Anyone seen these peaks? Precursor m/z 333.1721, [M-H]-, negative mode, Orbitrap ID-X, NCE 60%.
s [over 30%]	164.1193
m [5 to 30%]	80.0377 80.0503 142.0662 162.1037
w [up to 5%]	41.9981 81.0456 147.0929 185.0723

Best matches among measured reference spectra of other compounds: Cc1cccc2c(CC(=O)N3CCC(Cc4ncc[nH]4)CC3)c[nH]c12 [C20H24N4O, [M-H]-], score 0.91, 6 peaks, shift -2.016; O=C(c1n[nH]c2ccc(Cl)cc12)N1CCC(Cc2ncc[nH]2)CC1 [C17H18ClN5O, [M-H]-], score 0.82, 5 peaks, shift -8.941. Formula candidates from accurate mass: C20H22N4O (0.0 ppm), C14H27ClF4N2 (-1.5 ppm), C17H23FN4O2 (-3.4 ppm), C8H25F2N8O2P (-3.7 ppm), C19H26O5 (+4.0 ppm); 17 CHNOPSFCl formulas within 5 ppm. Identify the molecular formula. C20H22N4O. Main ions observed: 164.1193 C9H14N3-; 162.1037 C9H12N3-; 142.0662 C10H8N-; 80.0503 C5H6N-; 80.0377 C4H4N2-. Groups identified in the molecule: amide, benzene ring, piperidine, imidazole. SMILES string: O=C(c1ccc(-c2ccccc2)[nH]1)N1CCC(Cc2ncc[nH]2)CC1.
